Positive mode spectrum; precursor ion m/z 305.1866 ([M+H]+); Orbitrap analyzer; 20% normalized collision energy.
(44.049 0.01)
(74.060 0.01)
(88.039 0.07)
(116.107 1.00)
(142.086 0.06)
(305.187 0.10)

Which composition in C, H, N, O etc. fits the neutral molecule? C17H24N2O3. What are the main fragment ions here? 142.086 C7H12NO2+, 116.107 C6H14NO+, 88.039 C3H6NO2+. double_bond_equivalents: 7. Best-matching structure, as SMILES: CC1CCOCCN1C(=O)Nc1cccc2c1OC(C)(C)C2.
